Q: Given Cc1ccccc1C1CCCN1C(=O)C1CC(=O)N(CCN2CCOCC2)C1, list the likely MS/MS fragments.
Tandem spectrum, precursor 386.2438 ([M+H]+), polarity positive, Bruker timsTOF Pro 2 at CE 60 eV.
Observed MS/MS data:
strong (>30%): 110.061 [C6H8NO+]
medium (5-30%): 82.065 [C5H8N+] 105.071 [C8H9+] 114.092 [C6H12NO+] 117.070 [C9H9+] 130.078 [C10H10+] 145.102 [C11H13+] 299.175 [C18H23N2O2+]
weak (<5%): 112.076 [C6H10NO+] 143.086 [C11H11+]
Collision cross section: 184.1
